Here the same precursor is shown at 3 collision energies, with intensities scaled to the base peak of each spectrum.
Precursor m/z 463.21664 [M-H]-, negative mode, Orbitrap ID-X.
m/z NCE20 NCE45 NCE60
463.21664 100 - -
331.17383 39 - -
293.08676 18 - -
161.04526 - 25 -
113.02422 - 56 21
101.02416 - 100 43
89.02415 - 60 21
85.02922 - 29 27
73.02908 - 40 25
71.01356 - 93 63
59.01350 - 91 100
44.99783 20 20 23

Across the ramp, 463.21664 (C21H35O11-) is the base peak at the low end and 59.01350 (C2H3O2-) at the high end.
- Fragment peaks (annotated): 331.17383 C16H27O7-, 293.08676 C11H17O9-, 161.04526 C6H9O5-, 113.02422 C5H5O3-, 101.02416 C4H5O3-, 89.02415 C3H5O3-, 85.02922 C4H5O2-, 73.02908 C3H5O2-
- What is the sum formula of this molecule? C21H36O11
- Report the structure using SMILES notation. CC12CCC(C(OC3OC(COC4OCC(O)(CO)C4O)C(O)C(O)C3O)C1)C(C)(C)O2
